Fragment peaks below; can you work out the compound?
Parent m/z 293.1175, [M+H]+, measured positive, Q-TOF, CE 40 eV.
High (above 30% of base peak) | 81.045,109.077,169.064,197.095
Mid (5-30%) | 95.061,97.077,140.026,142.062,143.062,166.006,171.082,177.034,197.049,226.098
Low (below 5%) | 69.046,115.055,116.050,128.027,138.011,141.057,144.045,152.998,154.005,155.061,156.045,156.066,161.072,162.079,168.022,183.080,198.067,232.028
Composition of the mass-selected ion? C14H18ClN4O+. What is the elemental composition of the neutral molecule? C14H17ClN4O. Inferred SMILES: CCn1nccc1CNc1cc(C(=O)NC)ccc1Cl.
